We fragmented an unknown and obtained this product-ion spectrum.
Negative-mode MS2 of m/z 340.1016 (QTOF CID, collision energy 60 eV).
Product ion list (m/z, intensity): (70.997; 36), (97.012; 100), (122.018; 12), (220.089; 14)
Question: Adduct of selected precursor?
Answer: [M-H]-
Question: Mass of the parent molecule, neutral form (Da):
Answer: 341.1086
Question: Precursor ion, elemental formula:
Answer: C19H18NO3S-
Question: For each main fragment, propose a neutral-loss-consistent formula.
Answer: 122.018 C7H6S-, 97.012 C5H5S-
Question: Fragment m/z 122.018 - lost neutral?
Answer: C12H12NO3
Question: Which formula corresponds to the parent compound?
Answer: C19H19NO3S
Question: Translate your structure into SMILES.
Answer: Cc1ccsc1C1CC1C(=O)N1Cc2ccccc2CC1C(=O)O
